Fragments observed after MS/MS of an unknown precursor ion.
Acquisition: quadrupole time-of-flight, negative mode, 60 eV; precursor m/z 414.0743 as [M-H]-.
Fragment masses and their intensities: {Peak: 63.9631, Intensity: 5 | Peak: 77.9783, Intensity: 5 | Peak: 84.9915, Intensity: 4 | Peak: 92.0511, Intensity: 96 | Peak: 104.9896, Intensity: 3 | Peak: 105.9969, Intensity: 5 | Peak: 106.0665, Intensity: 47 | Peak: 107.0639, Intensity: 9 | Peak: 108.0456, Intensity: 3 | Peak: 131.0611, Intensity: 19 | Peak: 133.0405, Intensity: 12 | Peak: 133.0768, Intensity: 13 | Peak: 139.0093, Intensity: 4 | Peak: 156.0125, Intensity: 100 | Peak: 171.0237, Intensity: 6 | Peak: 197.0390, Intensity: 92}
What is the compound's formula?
C17H16F3N3O4S
Which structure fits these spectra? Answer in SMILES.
Cc1ccc(S(=O)(=O)NC2CCN(c3cccc(OC(F)(F)F)c3)C2=O)cn1
